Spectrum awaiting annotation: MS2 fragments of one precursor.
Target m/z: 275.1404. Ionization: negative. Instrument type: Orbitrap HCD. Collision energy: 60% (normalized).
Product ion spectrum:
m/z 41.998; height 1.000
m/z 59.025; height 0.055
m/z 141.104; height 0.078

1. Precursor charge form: [M-H]-
2. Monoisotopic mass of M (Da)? 276.1474
3. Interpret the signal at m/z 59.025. CH3N2O-
4. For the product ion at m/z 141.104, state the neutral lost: C8H6O2
5. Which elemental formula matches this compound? C15H20N2O3
6. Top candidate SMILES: CC1(C)CCCN1C(=O)NCc1cccc(C(=O)O)c1
